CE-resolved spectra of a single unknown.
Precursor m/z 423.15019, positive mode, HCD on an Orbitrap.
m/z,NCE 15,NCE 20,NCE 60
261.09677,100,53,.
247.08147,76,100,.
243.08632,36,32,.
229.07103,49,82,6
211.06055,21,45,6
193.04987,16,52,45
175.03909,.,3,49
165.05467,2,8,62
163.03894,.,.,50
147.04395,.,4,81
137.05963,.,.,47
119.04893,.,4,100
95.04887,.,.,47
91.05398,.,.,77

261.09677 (C11H17O7+) is most intense at low collision energy but is overtaken by 119.04893 (C8H7O+) at high collision energy.
1. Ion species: [M+H]+
2. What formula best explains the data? C17H26O12
3. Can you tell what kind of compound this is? Lipids and lipid-like molecules > Prenol lipids > Terpene glycosides
4. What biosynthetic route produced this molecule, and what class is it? Terpenoids > Monoterpenoids
5. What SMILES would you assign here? COC(=O)C1=COC(OC2OC(CO)C(O)C(O)C2O)C2C(CO)C(O)C(O)C12
6. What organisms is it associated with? Nyctanthes arbor-tristis, Morinda coreia
